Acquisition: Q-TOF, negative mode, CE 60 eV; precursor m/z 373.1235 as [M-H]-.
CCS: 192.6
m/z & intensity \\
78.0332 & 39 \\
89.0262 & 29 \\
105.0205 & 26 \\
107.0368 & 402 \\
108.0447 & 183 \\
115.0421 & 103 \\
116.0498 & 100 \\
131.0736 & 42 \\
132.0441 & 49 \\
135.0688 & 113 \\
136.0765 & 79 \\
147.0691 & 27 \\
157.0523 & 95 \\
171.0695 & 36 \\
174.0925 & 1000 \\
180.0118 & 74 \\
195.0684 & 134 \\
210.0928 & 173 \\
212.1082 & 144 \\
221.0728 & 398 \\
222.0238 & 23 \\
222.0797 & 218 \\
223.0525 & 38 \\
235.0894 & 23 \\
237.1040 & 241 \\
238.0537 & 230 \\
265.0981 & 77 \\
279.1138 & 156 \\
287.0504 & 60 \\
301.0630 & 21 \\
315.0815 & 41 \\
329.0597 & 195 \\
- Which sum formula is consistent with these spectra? C19H22N2O4S
- Resolved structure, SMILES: CCOc1cccc(NS(=O)(=O)c2ccc3c(c2)CC(C)N3C(C)=O)c1
